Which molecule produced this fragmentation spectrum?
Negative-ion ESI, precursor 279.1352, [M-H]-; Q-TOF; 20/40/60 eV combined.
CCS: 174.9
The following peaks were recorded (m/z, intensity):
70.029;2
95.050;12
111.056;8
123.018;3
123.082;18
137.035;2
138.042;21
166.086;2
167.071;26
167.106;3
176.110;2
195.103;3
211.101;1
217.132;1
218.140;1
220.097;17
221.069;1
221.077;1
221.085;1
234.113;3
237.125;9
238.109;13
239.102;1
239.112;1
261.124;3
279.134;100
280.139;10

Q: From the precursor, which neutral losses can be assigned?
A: C2H3N (acetonitrile) to 238.109
Q: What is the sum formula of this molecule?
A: C14H20N2O4
Q: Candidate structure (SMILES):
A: Cc1noc(C)c1NC(=O)CC1CCC(C(=O)O)CC1
Q: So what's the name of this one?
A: 4-{[(3,5-dimethyl-1,2-oxazol-4-yl)carbamoyl]methyl}cyclohexane-1-carboxylic acid
